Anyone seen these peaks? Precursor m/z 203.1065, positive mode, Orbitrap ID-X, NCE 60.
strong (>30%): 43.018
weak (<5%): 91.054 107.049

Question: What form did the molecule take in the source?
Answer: [M+H]+
Question: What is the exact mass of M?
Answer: 202.0994
Question: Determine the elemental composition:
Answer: C13H14O2
Question: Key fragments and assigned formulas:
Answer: 107.049 C7H7O+, 43.018 C2H3O+
Question: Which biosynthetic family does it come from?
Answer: Terpenoids; Meroterpenoids; Merohemiterpenoids
Question: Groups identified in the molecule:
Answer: ketone, benzene ring
Question: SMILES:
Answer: CC(=O)c1ccc2c(c1)C=CC(C)(C)O2
Question: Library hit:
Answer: Demethoxyencecalin
Question: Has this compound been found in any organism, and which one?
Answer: Tithonia diversifolia, Calea triantha, Calea hispida and others
